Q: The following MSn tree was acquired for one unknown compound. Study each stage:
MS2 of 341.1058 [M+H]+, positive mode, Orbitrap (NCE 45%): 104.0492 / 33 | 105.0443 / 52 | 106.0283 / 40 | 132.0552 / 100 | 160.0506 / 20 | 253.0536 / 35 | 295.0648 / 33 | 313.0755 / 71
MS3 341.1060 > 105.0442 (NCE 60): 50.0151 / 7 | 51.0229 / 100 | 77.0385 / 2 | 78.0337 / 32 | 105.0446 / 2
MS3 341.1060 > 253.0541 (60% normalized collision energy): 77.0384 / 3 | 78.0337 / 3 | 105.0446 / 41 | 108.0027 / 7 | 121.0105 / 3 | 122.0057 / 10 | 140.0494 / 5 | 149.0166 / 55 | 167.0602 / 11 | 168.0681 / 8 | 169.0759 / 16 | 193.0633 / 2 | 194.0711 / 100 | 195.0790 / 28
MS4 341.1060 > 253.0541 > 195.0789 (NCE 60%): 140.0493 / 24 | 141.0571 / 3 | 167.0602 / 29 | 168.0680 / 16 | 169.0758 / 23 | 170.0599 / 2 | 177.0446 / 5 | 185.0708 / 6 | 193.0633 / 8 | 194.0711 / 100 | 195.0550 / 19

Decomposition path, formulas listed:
C17H17N4O2S+ -(C4H8O2)-> C13H9N4S+
Q: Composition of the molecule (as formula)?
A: C17H16N4O2S
Q: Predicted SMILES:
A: n1cccc(-c2nnc(SCC(=O)OCC)n2-c2ccccc2)c1
